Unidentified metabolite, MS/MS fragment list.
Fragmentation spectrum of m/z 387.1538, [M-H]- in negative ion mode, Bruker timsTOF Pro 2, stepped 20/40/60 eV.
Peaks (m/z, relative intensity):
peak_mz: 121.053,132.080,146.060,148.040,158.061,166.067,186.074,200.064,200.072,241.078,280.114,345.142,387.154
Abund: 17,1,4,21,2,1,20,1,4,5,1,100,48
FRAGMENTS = 345.142 C19H19F2N2O2-; 186.074 C9H10F2NO-; 148.040 C8H6NO2-
NEUTRAL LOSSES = C2H2O (ketene) to 345.142
FORMULA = C21H22F2N2O3
SMILES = CC(=O)N1Cc2ccccc2CC1C(=O)Nc1ccc(C)c(OCC(F)F)c1
